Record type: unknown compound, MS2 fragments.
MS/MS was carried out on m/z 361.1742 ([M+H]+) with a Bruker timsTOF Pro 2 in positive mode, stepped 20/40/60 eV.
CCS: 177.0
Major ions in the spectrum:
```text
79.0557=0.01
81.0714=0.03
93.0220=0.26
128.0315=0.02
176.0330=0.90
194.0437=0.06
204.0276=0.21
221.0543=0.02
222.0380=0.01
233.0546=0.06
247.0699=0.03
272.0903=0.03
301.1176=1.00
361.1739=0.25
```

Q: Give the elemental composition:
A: C17H23F3N2O3
Q: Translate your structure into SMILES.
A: CCCOC1CCCN(C(=O)c2cccc(OCC(F)(F)F)n2)CC1
